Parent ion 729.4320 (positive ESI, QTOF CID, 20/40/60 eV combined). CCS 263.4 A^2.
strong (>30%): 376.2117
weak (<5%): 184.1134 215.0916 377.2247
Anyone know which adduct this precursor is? [2M+Na]+
Top-ranked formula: C20H27N5O
Can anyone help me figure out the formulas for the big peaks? 376.2117 C20H27N5NaO+, 215.0916 C11H11N4O+
Groups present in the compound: urea, benzene ring, pyrimidine
Canonical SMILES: CCC1c2ccccc2CCN1C(=O)NCc1cc(C)nc(N(C)C)n1
